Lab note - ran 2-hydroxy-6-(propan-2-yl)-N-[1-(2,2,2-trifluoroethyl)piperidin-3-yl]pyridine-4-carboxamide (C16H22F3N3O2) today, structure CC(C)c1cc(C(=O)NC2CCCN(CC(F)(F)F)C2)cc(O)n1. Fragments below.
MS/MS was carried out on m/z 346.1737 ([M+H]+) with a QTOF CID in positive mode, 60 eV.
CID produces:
110.022 [100] C3H3F3N+, 166.085 [71] C7H11F3N+, 138.054 [64] C5H7F3N+, 112.038 [25] C3H5F3N+, 152.069 [22] C6H9F3N+, 83.011 [20] C2H2F3+, 91.055 [17], 165.067 [16] C8H9N2O2+, 137.084 [14] C8H11NO+, 93.070 [14], 92.031 [13] C3H4F2N+, 124.037 [12] C4H5F3N+, 77.039 [11], 136.077 [10], 118.066 [8], 181.098 [8] C9H13N2O2+, 164.070 [8] C9H10NO2+, 108.082 [7], 82.066 [6] C5H8N+, 93.058 [6] C6H7N+
Collision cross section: 181.6
